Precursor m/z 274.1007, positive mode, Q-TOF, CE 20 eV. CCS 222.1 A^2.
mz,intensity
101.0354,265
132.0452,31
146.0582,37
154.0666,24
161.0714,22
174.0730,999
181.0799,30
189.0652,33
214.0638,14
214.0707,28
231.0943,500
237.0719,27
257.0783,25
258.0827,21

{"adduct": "[M+H]+", "candidate_formulas": "C14H15N3OS (-0.6 ppm), C6H17ClFN7S (-1.6 ppm), C11H13F2N3O3 (+3.4 ppm), C9H15F4N3S (+4.2 ppm); 27 CHNOPSFCl formulas within 10 ppm", "formula": "C11H13F2N3O3", "rdbe": "6", "smiles": "Cc1c(NC(=O)CNC(N)=O)cccc1OC(F)F"}
